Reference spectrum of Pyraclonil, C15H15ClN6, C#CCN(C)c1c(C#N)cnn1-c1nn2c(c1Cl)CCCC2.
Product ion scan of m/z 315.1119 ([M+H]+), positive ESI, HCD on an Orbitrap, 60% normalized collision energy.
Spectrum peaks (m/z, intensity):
123.0916/2,155.0371/3,156.0449/2,169.0529/100,214.1094/6,241.1203/6,248.0704/5,275.0816/2
